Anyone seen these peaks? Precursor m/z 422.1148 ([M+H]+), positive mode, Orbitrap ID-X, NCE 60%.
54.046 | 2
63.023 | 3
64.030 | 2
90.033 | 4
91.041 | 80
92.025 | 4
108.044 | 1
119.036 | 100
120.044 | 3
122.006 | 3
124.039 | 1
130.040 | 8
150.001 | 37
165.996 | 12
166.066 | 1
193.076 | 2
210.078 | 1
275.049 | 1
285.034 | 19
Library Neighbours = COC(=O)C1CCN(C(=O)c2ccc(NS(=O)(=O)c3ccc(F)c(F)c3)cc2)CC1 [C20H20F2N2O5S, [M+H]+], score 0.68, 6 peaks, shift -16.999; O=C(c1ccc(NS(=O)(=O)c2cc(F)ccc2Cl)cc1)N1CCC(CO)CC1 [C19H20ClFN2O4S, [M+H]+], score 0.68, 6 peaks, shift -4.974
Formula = C22H19N3O4S
Smiles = CCOc1ccccc1NC(=O)c1cccc(NS(=O)(=O)c2ccc(C#N)cc2)c1
